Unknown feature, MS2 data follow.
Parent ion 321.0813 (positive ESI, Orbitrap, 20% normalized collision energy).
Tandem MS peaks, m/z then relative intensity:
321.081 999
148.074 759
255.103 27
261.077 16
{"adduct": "[M+H]+", "neutral_mass": "320.0743", "precursor_ion": "C14H14FN4O2S+", "fragments": "148.074 C7H8N4+", "formula": "C14H13FN4O2S", "rdbe": "10", "groups": "sulfonamide, benzene ring, pyridine, aryl fluoride", "name": "4-FLUORO-3-METHYL-N-{2-METHYL-[1,2,4]TRIAZOLO[1,5-A]PYRIDIN-8-YL}BENZENE-1-SULFONAMIDE", "smiles": "Cc1nc2c(NS(=O)(=O)c3ccc(F)c(C)c3)cccn2n1"}
